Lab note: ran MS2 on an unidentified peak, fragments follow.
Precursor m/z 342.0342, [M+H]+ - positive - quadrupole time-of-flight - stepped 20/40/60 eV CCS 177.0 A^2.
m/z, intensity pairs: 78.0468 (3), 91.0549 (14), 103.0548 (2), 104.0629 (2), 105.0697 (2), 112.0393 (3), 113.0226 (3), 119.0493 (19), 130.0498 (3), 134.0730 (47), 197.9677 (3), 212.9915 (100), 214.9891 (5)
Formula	C14H16BrNO4
Groups	carboxylic acid; amide; methoxy; benzene ring; aryl bromide
Smiles	COc1ccc(C(C)NC(=O)C2CC2C(=O)O)cc1Br
